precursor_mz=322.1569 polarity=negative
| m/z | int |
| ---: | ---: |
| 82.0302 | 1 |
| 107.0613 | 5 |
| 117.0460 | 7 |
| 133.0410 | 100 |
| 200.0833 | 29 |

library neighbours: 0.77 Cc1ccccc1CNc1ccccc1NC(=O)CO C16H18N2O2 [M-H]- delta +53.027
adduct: [M-H]-
formula: C19H21N3O2
fragments: 200.0833 C11H10N3O-; 133.0410 C7H5N2O-; 117.0460 C7H5N2-; 107.0613 C6H7N2-
rdbe: 11
smiles: Cc1ccccc1CNc1ccccc1NC(=O)C1CCC(=O)N1
instrument: Bruker timsTOF Pro 2
collision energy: 40 eV
ccs: 182.5
